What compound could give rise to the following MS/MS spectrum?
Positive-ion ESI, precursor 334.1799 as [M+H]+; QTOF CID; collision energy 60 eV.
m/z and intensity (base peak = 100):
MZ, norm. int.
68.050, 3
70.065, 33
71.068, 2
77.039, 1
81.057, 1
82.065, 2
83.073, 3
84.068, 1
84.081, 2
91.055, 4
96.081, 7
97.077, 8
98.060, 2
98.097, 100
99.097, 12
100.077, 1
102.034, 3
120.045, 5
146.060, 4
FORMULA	C17H24ClN5
SMILES	Cc1c(Cl)cnc(N2CCN(C3CCCN(C)C3)CC2)c1C#N
